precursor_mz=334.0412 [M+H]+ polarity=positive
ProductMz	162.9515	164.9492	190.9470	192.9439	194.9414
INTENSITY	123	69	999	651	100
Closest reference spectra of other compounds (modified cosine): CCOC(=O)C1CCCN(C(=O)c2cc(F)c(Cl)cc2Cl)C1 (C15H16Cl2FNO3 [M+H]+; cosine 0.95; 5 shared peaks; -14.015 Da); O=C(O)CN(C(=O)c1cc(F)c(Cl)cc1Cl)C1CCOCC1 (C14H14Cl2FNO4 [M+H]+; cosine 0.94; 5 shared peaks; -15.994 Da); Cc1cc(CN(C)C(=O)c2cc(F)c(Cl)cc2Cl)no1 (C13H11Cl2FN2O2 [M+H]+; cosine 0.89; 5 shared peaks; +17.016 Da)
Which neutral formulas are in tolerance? C13H5F6N3O (+0.7 ppm), C15H9ClF5N (-1.3 ppm), C14H14Cl2FNO3 (+1.3 ppm), C12H13ClFN3O3S (-3.3 ppm), C9H7F3N7O2P (-3.5 ppm); 93 CHNOPSFCl formulas within 10 ppm
Empirical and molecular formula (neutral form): C14H14Cl2FNO3
Major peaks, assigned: 190.9470 C7H2Cl2FO+; 162.9515 C6H2Cl2F+
Substructure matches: ester; amide; methoxy; benzene ring; piperidine; aryl fluoride; aryl chloride
Candidate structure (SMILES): COC(=O)C1CCN(C(=O)c2cc(F)c(Cl)cc2Cl)CC1
Which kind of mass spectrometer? Bruker timsTOF Pro 2
Collision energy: 40 eV
CCS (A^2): 169.8
